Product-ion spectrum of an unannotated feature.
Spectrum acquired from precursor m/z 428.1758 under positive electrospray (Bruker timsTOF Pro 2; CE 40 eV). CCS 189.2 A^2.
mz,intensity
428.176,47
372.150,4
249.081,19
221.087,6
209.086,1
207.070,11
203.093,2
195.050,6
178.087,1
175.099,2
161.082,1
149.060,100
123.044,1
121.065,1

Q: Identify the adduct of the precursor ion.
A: [M+H]+
Q: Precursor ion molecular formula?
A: C21H26N5O3S+
Q: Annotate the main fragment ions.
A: 249.081 C11H13N4OS+; 207.070 C9H11N4S+; 149.060 C9H9O2+
Q: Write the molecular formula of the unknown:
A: C21H25N5O3S
Q: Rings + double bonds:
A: 12
Q: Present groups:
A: amide, thioether, benzene ring, pyrimidine
Q: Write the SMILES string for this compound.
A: c12nc(SC)nn1c(C)c(CCC(=O)N(C)Cc1ccc3c(c1)OCCO3)c(C)n2
